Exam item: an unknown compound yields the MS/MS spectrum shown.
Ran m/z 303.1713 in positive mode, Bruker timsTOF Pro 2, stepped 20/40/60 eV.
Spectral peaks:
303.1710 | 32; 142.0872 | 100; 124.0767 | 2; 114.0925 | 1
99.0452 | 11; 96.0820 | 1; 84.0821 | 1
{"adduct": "[M+H]+", "precursor_ion": "C17H23N2O3+", "fragments": "142.0872 C7H12NO2+, 99.0452 C5H7O2+", "formula": "C17H22N2O3", "groups": "carboxylic acid, amide, tertiary amine, benzene ring, piperidine", "smiles": "O=C(O)C1CCCN(CC(=O)N2CCCc3ccccc32)C1"}
